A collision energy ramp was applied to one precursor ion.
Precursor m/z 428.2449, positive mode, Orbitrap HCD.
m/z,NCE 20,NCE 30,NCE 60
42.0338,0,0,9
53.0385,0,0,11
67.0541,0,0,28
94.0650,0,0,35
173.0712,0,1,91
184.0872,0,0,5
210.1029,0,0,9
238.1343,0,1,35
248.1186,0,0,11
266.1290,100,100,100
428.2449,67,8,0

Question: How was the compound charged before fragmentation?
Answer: [M+H]+
Question: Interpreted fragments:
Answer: 266.1290 C16H16N3O+, 248.1186 C16H14N3+, 238.1343 C15H16N3+, 173.0712 C10H9N2O+, 94.0650 C6H8N+, 67.0541 C5H7+, 53.0385 C4H5+
Question: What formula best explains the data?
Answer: C26H29N5O
Question: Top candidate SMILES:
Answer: O=C(C1CCCN(c2ccc(-c3ccccc3)nn2)C1)N1CCN(c2ccccc2)CC1
